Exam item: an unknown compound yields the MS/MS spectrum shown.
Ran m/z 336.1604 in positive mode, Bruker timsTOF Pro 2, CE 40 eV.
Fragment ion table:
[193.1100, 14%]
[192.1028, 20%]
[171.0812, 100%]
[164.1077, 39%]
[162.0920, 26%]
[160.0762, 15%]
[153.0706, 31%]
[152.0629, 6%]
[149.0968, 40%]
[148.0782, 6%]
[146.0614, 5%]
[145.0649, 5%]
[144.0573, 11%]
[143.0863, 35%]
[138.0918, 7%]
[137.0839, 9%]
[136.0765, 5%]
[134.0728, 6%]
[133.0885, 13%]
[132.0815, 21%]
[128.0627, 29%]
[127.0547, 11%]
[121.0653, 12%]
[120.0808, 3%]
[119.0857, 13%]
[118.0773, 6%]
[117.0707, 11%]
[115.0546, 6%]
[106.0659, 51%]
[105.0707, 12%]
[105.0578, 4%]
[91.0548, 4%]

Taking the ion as [M+H]+, the neutral mass is 336.1604 - 1.0073 = 335.1531 Da.
The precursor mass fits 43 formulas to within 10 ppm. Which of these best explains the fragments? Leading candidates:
C18H22FNO4 -0.5 ppm, 99%
C14H21N7OS +0.9 ppm, 99%
C21H21NO3 +2.9 ppm, 98%
Fragment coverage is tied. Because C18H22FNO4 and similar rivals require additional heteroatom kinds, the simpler C21H21NO3 is chosen (+2.9 ppm; RDBE 12).
Formulas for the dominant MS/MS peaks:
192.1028 C11H14NO2+, loss of C10H8O
171.0812 C12H11O+, loss of C9H11NO2
164.1077 C10H14NO+, loss of C11H8O2
162.0920 C10H12NO+, loss of C11H10O2
153.0706 C12H9+, loss of C9H13NO3
143.0863 C11H11+, loss of C10H11NO3
132.0815 C9H10N+, loss of C12H12O3
128.0627 C10H8+, loss of C11H14NO3
106.0659 C7H8N+, loss of C14H14O3
Structural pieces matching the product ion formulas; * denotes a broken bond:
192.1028 *C(C)C(=O)Nc1ccc(COC)cc1
171.0812 *C(C)Oc1cccc2ccccc12
164.1077 *Cc1ccc(NC(=O)C(*)C)cc1
162.0920 *Cc1ccc(NC(=O)C(*)C)cc1
Solution: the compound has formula C21H21NO3 and SMILES COCc1ccc(NC(=O)C(C)Oc2cccc3ccccc23)cc1.
Isomers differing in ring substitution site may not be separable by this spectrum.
